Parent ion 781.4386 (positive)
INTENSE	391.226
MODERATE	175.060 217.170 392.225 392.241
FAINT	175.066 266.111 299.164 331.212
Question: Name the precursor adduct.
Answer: [2M+H]+
Question: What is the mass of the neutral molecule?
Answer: 390.2168
Question: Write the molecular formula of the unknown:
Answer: C22H26N6O
Question: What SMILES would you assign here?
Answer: Cc1nc2ccc(NC(=O)N3CCC4(CCN(Cc5ccccc5)C4)C3)cn2n1
Question: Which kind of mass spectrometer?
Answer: Bruker timsTOF Pro 2
Question: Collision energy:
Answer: stepped 20/40/60 eV
Question: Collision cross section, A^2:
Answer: 271.2
